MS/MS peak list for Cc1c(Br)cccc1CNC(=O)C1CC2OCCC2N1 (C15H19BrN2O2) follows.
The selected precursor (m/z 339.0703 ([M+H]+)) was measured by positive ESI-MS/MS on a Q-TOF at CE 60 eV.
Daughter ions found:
HIGH (over 30%): 94.0653; 112.0761
MID (5 to 30%): 77.0385; 93.0575; 103.0543; 104.0622; 182.9814
